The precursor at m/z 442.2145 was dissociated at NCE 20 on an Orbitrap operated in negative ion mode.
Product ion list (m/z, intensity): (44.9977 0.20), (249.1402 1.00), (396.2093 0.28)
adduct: [M+HCOO]-
neutral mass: 397.2166
candidate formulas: C16H36N3O4PS (-0.3 ppm), C23H28FN3O2 (-0.7 ppm), C17H36ClN3O3S (-0.7 ppm), C20H32ClF4N (+0.9 ppm), C18H31N5O3S (+3.9 ppm); 28 CHNOPSFCl formulas within 5 ppm
formula: C23H28FN3O2
fragments: 396.2093 C23H27FN3O2-
name: N3-[(4-FLUOROPHENYL)METHYL]-3-METHYL-N1-(2-PHENYLETHYL)PIPERIDINE-1,3-DICARBOXAMIDE
smiles: c1cc(CNC(=O)C2(C)CCCN(C(=O)NCCc3ccccc3)C2)ccc1F
